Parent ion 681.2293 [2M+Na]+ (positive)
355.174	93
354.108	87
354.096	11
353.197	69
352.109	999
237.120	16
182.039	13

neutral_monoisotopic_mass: 329.1198. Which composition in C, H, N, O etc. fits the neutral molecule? C17H19N3O2S. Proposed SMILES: CCOc1cccc(C(C)NC(=O)Cc2cn3ccsc3n2)c1. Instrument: Bruker timsTOF Pro 2. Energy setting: 40 eV. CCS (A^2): 245.9.
